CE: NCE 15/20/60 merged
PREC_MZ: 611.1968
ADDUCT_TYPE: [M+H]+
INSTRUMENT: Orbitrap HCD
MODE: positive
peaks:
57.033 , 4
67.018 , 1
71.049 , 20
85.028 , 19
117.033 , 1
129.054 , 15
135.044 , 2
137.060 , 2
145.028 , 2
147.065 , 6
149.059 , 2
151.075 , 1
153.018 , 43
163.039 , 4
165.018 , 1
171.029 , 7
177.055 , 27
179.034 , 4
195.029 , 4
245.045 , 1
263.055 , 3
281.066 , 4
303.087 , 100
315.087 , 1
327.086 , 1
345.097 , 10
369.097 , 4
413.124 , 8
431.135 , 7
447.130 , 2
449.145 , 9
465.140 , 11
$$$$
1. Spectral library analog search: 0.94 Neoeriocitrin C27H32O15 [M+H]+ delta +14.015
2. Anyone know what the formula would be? C28H34O15
3. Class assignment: Phenylpropanoids and polyketides > Flavonoids > Flavonoid glycosides
4. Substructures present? ketone; phenol; alcohol; methoxy; glycoside; benzene ring
5. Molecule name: hesperidin
6. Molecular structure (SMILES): O(CC1OC(Oc2cc(O)c3c(c2)OC(c2ccc(OC)c(O)c2)CC3=O)C(O)C(O)C1O)C1OC(C)C(O)C(O)C1O
7. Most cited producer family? Rutaceae
